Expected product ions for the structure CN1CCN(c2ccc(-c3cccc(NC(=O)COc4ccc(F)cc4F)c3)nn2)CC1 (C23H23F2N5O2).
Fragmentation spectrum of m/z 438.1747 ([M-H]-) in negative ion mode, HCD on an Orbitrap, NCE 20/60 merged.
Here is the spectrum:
mass = [129.0154, 255.0804, 390.1736]
abundance = [87, 61, 100]
ion = ["C6H3F2O-", "", "C22H21FN5O-"]
